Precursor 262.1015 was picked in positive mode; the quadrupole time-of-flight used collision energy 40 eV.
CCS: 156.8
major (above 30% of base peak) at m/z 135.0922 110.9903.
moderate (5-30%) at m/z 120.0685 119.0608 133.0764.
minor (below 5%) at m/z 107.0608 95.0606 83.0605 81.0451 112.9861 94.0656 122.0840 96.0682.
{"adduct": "[M+H]+", "neutral_mass": "261.0936", "precursor_ion": "C13H16N3OS+", "formula": "C13H15N3OS", "rdbe": "8", "groups": "amide; pyrrolidine; thiophene; imidazole", "smiles": "Cn1ccnc1C1CCCN1C(=O)c1cccs1", "name": "1-methyl-2-[1-(thiophene-2-carbonyl)pyrrolidin-2-yl]-1H-imidazole"}
